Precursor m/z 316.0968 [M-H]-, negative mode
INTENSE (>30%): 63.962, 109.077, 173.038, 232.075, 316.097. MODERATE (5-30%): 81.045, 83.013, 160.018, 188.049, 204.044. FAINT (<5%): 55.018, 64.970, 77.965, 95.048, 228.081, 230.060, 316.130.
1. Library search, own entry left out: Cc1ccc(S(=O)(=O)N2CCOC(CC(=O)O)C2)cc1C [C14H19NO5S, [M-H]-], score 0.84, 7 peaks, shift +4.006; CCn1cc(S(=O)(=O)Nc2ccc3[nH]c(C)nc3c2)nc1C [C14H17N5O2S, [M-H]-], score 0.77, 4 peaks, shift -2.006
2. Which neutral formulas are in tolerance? C15H15F4NO2 (+0.6 ppm), C12H19N3O5S (-1.5 ppm), C8H15F4N7S (-1.6 ppm), C12H22ClF2NO2S (+4.1 ppm); 28 CHNOPSFCl formulas within 5 ppm
3. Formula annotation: C12H19N3O5S
4. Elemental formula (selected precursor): C12H18N3O5S-
5. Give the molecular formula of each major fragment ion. 232.075 C8H14N3O3S-, 173.038 C6H9N2O2S-, 109.077 C6H9N2-
6. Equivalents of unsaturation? 5
7. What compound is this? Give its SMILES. CCn1cc(S(=O)(=O)N2CCOC(CC(=O)O)C2)nc1C
8. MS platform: Orbitrap ID-X
9. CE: stepped or merged NCE 20/30/60
